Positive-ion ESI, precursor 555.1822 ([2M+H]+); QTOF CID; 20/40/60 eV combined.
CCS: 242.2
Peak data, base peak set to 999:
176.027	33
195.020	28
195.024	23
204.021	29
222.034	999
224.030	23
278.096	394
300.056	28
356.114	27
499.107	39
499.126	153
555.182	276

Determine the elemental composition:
C13H15N3O2S
Identify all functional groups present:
carboxylic acid; pyrazole; thiazole
Structure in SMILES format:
CC(C)(C)n1cc(C=Cc2ncc(C(=O)O)s2)cn1
Give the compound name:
2-[2-(1-tert-butyl-1H-pyrazol-4-yl)ethenyl]-1,3-thiazole-5-carboxylic acid
